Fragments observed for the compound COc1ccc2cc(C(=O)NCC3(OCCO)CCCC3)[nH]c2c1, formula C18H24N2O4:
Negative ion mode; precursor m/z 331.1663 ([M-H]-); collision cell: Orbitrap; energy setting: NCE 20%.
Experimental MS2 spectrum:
m/z 254.104/73; 269.128/477; 316.141/93; 331.164/999.
